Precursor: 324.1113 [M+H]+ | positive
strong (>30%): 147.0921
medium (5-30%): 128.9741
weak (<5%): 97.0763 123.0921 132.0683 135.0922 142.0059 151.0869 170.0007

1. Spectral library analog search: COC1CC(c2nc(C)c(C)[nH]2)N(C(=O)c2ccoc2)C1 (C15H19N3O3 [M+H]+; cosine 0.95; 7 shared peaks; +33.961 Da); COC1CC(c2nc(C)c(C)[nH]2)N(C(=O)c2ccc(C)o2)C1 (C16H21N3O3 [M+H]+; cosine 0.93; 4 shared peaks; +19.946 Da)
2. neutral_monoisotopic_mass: 323.1037
3. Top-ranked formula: C15H18ClN3O3
4. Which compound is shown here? 2-[(2S,4R)-1-(5-chlorofuran-2-carbonyl)-4-methoxypyrrolidin-2-yl]-4,5-dimethyl-1H-imidazole
5. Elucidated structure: COC1CC(c2nc(C)c(C)[nH]2)N(C(=O)c2ccc(Cl)o2)C1
6. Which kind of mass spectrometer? Bruker timsTOF Pro 2
7. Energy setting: 40 eV
8. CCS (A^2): 177.0
